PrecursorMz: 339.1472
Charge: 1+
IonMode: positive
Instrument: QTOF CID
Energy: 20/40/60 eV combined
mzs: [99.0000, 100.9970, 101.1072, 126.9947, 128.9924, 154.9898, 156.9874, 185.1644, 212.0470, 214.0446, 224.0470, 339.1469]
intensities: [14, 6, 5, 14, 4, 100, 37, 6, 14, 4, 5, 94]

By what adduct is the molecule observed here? [M+H]+. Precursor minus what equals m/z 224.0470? C6H13NO. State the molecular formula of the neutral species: C17H23ClN2O3. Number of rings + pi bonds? 7. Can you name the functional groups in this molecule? amide, phenol, tertiary amine, benzene ring, aryl chloride. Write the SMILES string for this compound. O=C(c1ccc(O)c(Cl)c1)N1CCCN(C2CCOCC2)CC1. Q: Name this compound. 2-chloro-4-[4-(oxan-4-yl)-1,4-diazepane-1-carbonyl]phenol.
